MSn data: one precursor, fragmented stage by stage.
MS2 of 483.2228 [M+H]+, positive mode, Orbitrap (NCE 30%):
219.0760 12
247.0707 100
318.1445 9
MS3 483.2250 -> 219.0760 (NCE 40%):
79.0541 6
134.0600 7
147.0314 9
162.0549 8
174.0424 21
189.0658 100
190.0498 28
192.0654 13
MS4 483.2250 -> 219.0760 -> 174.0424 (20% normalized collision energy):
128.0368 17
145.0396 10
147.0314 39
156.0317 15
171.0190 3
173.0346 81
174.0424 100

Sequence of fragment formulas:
C25H31N4O6+ -(C14H20N2O3)-> C11H11N2O3+ -(C2H5O)-> C9H6N2O2+
formula	C25H30N4O6
smiles	COc1cc2ncn(CC(=O)NC(C(=O)NCCc3ccc(O)cc3)C(C)C)c(=O)c2cc1OC
